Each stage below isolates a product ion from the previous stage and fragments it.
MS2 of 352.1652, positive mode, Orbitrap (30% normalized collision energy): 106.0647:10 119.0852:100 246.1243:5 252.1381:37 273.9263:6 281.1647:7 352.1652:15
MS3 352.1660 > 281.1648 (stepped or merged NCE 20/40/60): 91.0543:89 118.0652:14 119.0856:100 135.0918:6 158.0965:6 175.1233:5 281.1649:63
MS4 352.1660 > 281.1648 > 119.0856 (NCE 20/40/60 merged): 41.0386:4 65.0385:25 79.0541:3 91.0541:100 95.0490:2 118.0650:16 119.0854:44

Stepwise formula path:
C20H22N3O3+ -(C2HNO2)-> C18H21N2O+ -(C9H10N2O)-> C9H11+
{"adduct": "[M+H]+", "formula": "C20H21N3O3", "smiles": "CC(C)(C(=O)Nc1ccc(CC2NC(=O)NC2=O)cc1)c1ccccc1"}
